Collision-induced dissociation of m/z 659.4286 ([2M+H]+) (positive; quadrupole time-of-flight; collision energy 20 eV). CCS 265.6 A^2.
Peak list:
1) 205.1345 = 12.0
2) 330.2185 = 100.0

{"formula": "C19H27N3O2", "fragments": "330.2185 C19H28N3O2+; 205.1345 C12H17N2O+", "groups": "lactam, urea, benzene ring", "smiles": "C=CCC(CC)NC(=O)NCC1CC(=O)N(C)C1c1ccccc1"}
